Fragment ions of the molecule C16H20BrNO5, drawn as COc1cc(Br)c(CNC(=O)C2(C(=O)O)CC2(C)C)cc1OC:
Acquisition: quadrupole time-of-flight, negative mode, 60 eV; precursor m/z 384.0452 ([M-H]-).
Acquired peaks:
INTENSE (30-100%): [78.919 [Br-]]
MODERATE (5-30%): [109.029 [C6H5O2-]	113.060 [C6H9O2-]	133.018	148.040	273.069]
FAINT (0-5%): [135.034 [C7H5NO2-]]
